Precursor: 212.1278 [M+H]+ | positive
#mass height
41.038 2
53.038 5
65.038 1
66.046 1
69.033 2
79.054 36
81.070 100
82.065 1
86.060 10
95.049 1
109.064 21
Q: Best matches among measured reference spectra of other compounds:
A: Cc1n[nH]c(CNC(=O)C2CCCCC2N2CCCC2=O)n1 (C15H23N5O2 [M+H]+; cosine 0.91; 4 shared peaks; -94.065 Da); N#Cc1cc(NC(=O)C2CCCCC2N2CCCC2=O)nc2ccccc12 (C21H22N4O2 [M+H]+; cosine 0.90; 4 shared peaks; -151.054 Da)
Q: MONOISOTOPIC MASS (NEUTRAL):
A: 211.1208
Q: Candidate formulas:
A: C9H19F2NS (-0.5 ppm), C11H17NO3 (-1.5 ppm), C6H18ClN5O (+2.5 ppm), C5H18N5O2P (+3.4 ppm)
Q: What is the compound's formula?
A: C11H17NO3
Q: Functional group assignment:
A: carboxylic acid; lactam
Q: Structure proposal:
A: O=C(O)C1CCCCC1N1CCCC1=O
Q: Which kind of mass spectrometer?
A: Orbitrap ID-X
Q: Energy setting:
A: NCE 60
